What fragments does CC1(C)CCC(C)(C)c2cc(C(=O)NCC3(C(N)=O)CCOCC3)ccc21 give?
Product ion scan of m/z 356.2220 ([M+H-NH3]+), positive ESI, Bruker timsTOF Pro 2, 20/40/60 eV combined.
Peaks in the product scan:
215.1436:100[C15H19O+] 356.2221:37[C22H30NO3+] 172.1249:10[C13H16+] 328.2266:8[C21H30NO2+] 131.0860:8[C10H11+] 145.1015:7[C11H13+] 200.1195:6[C14H16O+] 157.1013:4[C12H13+] 143.0861:2[C11H11+] 117.0700:2[C9H9+]
CCS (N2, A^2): 195.0
